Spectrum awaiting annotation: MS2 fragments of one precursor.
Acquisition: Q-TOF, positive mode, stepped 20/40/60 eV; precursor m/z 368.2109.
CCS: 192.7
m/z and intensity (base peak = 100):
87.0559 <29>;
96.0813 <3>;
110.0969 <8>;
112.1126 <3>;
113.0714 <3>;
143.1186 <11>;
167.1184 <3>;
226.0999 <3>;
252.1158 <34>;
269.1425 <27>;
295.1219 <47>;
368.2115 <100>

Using [M+H]+, the arithmetic 368.2109 - 1.0073 gives 367.2036 Da for M.
formula_candidates=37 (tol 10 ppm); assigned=C19H30ClN3O2; error=+2.6 ppm; rdbe=6
Annotated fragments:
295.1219 C15H20ClN2O2+, loss of C4H11N
269.1425 C14H22ClN2O+, loss of C5H9NO
252.1158 C14H19ClNO+, loss of C5H12N2O
143.1186 C7H15N2O+, loss of C12H16ClNO
87.0559 C3H7N2O+, loss of C16H24ClNO
Portions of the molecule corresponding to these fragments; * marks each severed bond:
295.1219 *C(=O)NCCN1CCCC(COc2ccccc2Cl)C1
269.1425 *NCCN1CCCC(COc2ccccc2Cl)C1
252.1158 *CCN1CCCC(COc2ccccc2Cl)C1
143.1186 *CCNC(=O)NC(C)(C)C
The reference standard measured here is 3-tert-butyl-1-(2-{3-[(2-chlorophenoxy)methyl]piperidin-1-yl}ethyl)urea, C19H30ClN3O2, CC(C)(C)NC(=O)NCCN1CCCC(COc2ccccc2Cl)C1.
